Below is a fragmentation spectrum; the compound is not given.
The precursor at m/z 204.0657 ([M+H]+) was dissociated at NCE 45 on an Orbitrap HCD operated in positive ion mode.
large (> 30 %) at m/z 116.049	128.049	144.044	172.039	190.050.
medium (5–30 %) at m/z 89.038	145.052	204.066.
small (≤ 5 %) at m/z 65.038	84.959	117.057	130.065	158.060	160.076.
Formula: C11H9NO3
Propose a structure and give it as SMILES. c1ccc2c(OC)c(C(=O)O)cnc2c1
